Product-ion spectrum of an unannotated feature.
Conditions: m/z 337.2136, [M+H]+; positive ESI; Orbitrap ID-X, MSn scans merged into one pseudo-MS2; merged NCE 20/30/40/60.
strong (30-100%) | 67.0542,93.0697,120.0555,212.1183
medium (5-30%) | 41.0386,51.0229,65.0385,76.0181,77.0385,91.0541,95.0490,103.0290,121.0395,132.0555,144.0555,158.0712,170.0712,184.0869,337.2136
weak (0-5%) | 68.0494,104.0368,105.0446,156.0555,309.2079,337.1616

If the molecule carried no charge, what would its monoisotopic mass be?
336.2062
Give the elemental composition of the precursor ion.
C19H25N6+
Interpreted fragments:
212.1183 C13H14N3+, 132.0555 C7H6N3+, 120.0555 C6H6N3+, 93.0697 C7H9+, 91.0541 C7H7+, 77.0385 C6H5+, 67.0542 C5H7+, 65.0385 C5H5+
Identify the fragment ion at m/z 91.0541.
C7H7+
From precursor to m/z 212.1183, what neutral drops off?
C6H11N3
Elemental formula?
C19H24N6
Anyone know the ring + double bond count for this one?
11
Substructures:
nitrile; pyridine; piperidine; pyrrolidine
Molecular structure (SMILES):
CC(C)(C)c1cn(C2CC3CCC(C2)N3c2cccc(C#N)n2)nn1
